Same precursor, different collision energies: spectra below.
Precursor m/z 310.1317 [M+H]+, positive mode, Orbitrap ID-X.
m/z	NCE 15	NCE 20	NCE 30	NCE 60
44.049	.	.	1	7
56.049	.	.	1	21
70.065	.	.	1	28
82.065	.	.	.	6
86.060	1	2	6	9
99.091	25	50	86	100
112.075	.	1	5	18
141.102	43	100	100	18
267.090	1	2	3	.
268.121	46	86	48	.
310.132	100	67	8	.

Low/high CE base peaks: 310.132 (C15H21ClN3O2+) / 99.091 (C5H11N2+).
Fragment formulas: 268.121 C13H19ClN3O+; 141.102 C7H13N2O+; 112.075 C6H10NO+; 99.091 C5H11N2+; 70.065 C4H8N+; 56.049 C3H6N+
Elemental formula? C15H20ClN3O2
Can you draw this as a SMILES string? CC(=O)N1CCN(CC(=O)Nc2cc(Cl)ccc2C)CC1
